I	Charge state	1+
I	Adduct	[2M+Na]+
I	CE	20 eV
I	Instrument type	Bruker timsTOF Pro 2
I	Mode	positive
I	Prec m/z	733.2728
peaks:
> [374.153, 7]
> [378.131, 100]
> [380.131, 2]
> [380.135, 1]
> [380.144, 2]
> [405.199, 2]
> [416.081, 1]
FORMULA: C20H21NO5
PRECURSOR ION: C40H42N2NaO10+
FRAGMENTS: 378.131 C20H21NNaO5+
